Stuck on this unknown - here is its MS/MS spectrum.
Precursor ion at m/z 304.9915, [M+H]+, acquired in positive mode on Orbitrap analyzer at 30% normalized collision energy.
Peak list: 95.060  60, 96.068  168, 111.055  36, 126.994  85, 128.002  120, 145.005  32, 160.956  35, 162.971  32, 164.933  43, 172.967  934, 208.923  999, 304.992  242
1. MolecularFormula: C11H10Cl2N2O2S
2. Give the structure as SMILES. Cc1cc(C)n(S(=O)(=O)c2cc(Cl)ccc2Cl)n1
